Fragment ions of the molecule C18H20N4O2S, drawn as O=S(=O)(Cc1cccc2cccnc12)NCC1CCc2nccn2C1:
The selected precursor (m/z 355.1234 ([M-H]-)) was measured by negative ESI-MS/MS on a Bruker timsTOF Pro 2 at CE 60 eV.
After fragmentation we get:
(63.9626 100) (O2S-), (64.9696 55) (HO2S-), (91.9836 9), (107.0234 6)
